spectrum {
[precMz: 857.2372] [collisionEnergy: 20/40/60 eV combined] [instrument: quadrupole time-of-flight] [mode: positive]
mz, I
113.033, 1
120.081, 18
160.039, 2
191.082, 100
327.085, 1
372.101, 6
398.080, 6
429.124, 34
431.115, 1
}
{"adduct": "[2M+H]+", "formula": "C20H20N4O5S", "groups": "amide, imide, methoxy, urea, thioether, benzene ring", "smiles": "CNC(=O)NC(=O)C(Sc1nnc(-c2cc(OC)cc(OC)c2)o1)c1ccccc1"}
